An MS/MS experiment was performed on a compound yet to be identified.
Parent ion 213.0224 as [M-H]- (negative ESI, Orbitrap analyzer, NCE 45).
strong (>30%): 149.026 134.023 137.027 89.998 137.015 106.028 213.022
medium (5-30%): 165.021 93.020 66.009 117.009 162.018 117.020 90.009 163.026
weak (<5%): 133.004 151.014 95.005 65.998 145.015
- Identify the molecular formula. C7H4F2N4O2
- Which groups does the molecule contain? carboxylic acid, pyrimidine
- Structure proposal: O=C(O)c1cnc2ncnn2c1C(F)F
